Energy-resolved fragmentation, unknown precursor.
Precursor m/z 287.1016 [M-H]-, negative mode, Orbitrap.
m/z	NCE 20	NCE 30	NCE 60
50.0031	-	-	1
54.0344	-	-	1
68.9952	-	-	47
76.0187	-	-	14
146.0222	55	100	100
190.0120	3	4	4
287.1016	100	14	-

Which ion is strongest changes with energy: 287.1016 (C13H14F3N2O2-) at the low end, 146.0222 (C6H3F3N-) at the high end.
fragments	146.0222 C6H3F3N-; 76.0187 C5H2N-; 68.9952 CF3-
formula	C13H15F3N2O2
smiles	O=C(NCC1CCCOC1)c1ccc(C(F)(F)F)nc1
